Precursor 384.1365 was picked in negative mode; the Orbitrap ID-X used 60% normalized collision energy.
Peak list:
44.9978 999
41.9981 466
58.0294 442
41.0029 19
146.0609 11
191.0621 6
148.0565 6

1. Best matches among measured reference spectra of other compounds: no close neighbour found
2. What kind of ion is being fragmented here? [M+HCOO]-
3. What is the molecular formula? C19H18FN3O2
4. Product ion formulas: 58.0294 C2H4NO-; 41.9981 CNO-
5. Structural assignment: Cn1cc(C(=O)NC(CC(N)=O)c2ccccc2)c2cc(F)ccc21
